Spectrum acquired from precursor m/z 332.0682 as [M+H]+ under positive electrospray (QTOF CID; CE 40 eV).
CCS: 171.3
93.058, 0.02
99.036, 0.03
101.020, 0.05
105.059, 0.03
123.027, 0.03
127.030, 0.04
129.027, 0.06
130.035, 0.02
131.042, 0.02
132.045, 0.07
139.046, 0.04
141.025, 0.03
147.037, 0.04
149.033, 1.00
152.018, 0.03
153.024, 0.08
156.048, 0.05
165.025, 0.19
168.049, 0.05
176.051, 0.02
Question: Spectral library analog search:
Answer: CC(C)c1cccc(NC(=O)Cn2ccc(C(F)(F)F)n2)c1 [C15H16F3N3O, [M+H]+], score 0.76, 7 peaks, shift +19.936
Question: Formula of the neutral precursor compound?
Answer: C13H12F3N3O2S
Question: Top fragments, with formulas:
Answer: 149.033 C5H4F3N2+
Question: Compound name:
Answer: N-(3-methanesulfinylphenyl)-2-[3-(trifluoromethyl)-1H-pyrazol-1-yl]acetamide
Question: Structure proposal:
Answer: CS(=O)c1cccc(NC(=O)Cn2ccc(C(F)(F)F)n2)c1
